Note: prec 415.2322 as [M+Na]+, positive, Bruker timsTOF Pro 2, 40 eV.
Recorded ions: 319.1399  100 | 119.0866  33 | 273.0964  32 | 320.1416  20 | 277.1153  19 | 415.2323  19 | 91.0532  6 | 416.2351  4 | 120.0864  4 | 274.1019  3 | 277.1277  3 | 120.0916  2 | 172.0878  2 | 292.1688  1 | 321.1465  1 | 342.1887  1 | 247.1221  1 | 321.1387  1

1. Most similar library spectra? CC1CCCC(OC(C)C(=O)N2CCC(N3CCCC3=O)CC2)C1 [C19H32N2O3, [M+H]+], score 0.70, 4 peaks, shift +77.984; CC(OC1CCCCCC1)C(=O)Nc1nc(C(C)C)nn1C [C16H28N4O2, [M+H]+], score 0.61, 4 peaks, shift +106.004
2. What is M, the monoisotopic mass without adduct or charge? 392.2424
3. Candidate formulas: C20H32N4O4 (+1.6 ppm), C11H31F3N10S (+6.1 ppm), C20H33ClN6 (-6.5 ppm), C19H35F2N2O2P (+6.5 ppm); 38 CHNOPSFCl formulas within 10 ppm
4. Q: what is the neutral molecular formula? C20H32N4O4
5. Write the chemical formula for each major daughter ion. 319.1399 C15H19N4O4+, 273.0964 C11H14N4NaO3+
6. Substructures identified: amide, carbamate, piperidine
7. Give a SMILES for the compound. CCOC(=O)NCC(=O)N1CCCC(Cc2nc(C3CCCCCC3)no2)C1
8. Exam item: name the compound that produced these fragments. ethyl N-(2-{3-[(3-cycloheptyl-1,2,4-oxadiazol-5-yl)methyl]piperidin-1-yl}-2-oxoethyl)carbamate
